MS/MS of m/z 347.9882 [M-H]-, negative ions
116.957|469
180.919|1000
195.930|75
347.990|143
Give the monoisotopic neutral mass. 348.9958
Formula: C11H12ClN3O4S2
Fragment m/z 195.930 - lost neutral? C7H8N2O2
Q: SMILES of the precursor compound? Cc1c(C(NS(=O)(=O)c2ccc(Cl)s2)C(=O)O)cnn1C
MS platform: Bruker timsTOF Pro 2
CE: 20 eV
Collision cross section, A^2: 168.9
